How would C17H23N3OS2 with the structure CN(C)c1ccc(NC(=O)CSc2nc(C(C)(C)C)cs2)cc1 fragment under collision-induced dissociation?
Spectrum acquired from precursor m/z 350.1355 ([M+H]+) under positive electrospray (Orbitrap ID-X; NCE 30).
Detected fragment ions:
productMz = [136.0994, 137.1068, 149.1072, 159.0915, 162.0786, 177.1022, 186.0406, 214.0355, 332.1246, 350.1350];
int = [3, 3, 13, 3, 7, 100, 16, 61, 3, 13];
